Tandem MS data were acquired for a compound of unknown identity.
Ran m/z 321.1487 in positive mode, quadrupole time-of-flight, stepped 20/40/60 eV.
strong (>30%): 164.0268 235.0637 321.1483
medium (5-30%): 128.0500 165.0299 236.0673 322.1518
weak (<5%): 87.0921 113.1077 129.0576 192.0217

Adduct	[M+H]+
Precursor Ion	C16H22ClN4O+
Formula	C16H21ClN4O
Smiles	O=C(Cc1c[nH]c2cc(Cl)ccc12)NCCN1CCNCC1
